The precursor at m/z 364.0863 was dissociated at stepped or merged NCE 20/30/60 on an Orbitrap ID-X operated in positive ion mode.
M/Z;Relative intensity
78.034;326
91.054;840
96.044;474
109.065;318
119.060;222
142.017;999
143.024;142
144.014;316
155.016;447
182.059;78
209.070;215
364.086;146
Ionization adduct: [M+H]+. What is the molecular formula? C18H13N5O2S. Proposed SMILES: Cc1ccccc1S(=O)(=O)Nc1nc2nc3ccccc3n2cc1C#N.
